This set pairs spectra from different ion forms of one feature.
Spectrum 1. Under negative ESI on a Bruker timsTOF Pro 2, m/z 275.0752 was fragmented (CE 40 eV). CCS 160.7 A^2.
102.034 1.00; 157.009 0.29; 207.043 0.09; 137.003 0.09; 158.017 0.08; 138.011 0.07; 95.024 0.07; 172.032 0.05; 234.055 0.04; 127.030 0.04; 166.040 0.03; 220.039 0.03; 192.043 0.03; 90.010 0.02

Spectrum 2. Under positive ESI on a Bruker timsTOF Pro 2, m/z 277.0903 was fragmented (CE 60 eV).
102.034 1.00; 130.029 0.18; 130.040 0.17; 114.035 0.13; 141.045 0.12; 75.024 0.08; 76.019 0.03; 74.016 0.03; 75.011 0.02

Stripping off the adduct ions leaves 276.0825 from 275.0752 as [M-H]-; 276.0830 from 277.0903 as [M+H]+.
{"formula": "C13H10F2N4O", "fragments": "from the [M-H]- precursor, 207.043 C12H5N3O-, 172.032 C6H4F2N3O-, 158.017 C5H2F2N3O-, 138.011 C5HFN3O-, 102.034 C7H4N-", "smiles": "Cn1ncc(NC(=O)c2ccc(C#N)cc2)c1C(F)F"}
